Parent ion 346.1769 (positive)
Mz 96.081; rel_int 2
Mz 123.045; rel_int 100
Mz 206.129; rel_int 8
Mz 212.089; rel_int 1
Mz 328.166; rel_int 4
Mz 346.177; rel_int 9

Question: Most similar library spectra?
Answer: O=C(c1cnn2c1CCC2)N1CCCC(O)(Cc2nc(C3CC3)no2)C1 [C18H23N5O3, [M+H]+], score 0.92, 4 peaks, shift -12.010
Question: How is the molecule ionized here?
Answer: [M+H]+
Question: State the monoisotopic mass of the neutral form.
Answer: 345.1689
Question: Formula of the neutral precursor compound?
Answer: C18H23N3O4
Question: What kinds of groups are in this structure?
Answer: amide; alcohol; piperidine; furan
Question: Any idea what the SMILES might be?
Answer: Cc1coc(C)c1C(=O)N1CCCC(O)(Cc2nc(C3CC3)no2)C1
Question: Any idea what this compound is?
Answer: 3-[(3-cyclopropyl-1,2,4-oxadiazol-5-yl)methyl]-1-(2,4-dimethylfuran-3-carbonyl)piperidin-3-ol
Question: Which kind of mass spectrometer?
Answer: Bruker timsTOF Pro 2
Question: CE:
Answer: 20/40/60 eV combined
Question: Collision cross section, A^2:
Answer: 179.6
